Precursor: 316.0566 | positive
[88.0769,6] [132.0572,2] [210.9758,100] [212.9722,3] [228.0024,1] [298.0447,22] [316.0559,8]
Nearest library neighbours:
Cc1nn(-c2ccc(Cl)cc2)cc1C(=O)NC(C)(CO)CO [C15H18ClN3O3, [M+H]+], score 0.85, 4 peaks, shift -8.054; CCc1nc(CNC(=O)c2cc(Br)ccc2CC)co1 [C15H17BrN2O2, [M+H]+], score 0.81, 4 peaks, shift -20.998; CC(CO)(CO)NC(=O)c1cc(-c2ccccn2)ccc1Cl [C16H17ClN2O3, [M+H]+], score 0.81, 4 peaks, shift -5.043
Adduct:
[M+H]+
Mass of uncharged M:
315.0470
From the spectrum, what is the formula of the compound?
C13H18BrNO3
Substructures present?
amide, alcohol, benzene ring, aryl bromide
Any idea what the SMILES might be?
CCc1ccc(Br)cc1C(=O)NC(C)(CO)CO
MS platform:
Bruker timsTOF Pro 2
Energy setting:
20 eV
CCS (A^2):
166.1
